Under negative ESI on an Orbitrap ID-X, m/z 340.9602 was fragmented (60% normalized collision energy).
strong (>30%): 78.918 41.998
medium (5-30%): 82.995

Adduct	[M-H]-
Formula	C12H11BrN2O3S
Fragments	82.995 C4H3S-, 78.918 Br-, 41.998 CNO-
Diagnostic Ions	78.918 = bromide, 41.998 = cyanate
Smiles	O=C(NCCNC(=O)c1cccs1)c1ccc(Br)o1
